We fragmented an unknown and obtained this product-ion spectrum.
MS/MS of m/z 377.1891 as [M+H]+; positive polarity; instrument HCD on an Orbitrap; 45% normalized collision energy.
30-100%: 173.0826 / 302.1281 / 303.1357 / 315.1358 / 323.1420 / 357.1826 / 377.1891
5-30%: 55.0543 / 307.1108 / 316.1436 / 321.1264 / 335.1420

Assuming [M+H]+, subtracting the adduct gives 377.1891 - 1.0073 = 376.1818 Da for the neutral.
Entry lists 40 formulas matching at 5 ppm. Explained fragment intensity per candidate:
C18H30FO5P +0.9 ppm, 91%
C23H24F4 +1.1 ppm, 91%
C21H21FN6 +1.7 ppm, 100%
C13H22F6N6 +2.2 ppm, 91%
C15H28F4N2O2S +2.8 ppm, 100%
Equal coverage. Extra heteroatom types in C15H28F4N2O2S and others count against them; C21H21FN6 stands (+1.7 ppm, RDBE 14).
Fragments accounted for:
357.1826 C21H21N6+, loss of hydrogen fluoride (FH)
323.1420 C17H16FN6+, loss of C4H6
315.1358 C18H15N6+, loss of C3H7F
307.1108 C16H12FN6+, loss of C5H10
303.1357 C17H15N6+, loss of C4H7F
302.1281 C17H14N6+, loss of C4H8F
173.0826 C9H9N4+, loss of C12H13FN2
Structural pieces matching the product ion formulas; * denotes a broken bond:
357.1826 *c1c(Nc2ccc(-c3cn(C)cn3)cn2)cc2c(ncn2CC2CC2)c1C
323.1420 *n1cnc2c(C)c(F)c(Nc3ccc(-c4cn(C)cn4)cn3)cc21
315.1358 *Cn1cnc2c(C)c(*)c(Nc3ccc(-c4cn(C)cn4)cn3)cc21
303.1357 *c1c(Nc2ccc(-c3cn(C)cn3)cn2)cc2c(ncn2*)c1C
The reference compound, Cc1c(F)c(Nc2ccc(-c3cn(C)cn3)cn2)cc2c1ncn2CC1CC1, has the formula C21H21FN6.
Exact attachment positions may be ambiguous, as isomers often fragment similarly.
